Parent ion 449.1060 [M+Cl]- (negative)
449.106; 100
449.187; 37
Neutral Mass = 414.1378
Candidate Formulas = C16H25ClF2N2O6 (-0.8 ppm), C15H26O13 (-1.8 ppm), C17H20F6N2O3 (-2.9 ppm), C12H26F3N2O8P (-3.1 ppm), C15H28ClF4O4P (+3.9 ppm); 96 CHNOPSFCl formulas within 5 ppm
Formula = C17H20F6N2O3
Instrument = Orbitrap ID-X
Collision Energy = NCE 15
